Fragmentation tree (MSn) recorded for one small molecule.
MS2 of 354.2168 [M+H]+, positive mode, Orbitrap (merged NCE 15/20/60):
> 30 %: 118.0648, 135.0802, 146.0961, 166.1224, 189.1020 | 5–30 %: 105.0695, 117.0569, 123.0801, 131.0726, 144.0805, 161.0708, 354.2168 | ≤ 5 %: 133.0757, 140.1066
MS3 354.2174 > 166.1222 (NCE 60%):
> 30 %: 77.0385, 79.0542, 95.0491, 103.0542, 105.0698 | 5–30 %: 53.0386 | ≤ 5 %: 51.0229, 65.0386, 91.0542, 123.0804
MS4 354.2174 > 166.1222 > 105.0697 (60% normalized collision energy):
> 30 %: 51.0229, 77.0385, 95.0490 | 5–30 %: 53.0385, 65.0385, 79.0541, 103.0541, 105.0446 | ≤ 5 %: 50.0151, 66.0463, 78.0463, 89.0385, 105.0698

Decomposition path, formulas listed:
C21H28N3O2+ -(C11H12N2O)-> C10H16NO+ -(C2H7NO)-> C8H9+
{"formula": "C21H27N3O2", "smiles": "COc1ccc(C)cc1CN(C)C(=O)NCC1(c2ccccn2)CCC1"}
